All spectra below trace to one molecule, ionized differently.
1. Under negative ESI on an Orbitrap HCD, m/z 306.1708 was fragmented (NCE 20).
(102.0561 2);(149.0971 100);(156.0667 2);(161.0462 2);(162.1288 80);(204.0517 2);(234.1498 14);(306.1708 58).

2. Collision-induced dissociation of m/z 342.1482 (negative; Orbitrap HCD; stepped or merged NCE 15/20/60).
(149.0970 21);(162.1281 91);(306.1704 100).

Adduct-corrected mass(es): 307.1781 from 306.1708 as [M-H]-, 307.1788 from 342.1482 as [M+Cl]-.
1. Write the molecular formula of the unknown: C17H25NO4
2. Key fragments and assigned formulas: from the [M-H]- precursor, 234.1498 C14H20NO2-, 162.1288 C11H16N-, 149.0971 C10H13O-
3. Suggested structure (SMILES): CC(Oc1cccc(C(C)(C)C)c1)C(=O)N(C)CCC(=O)O
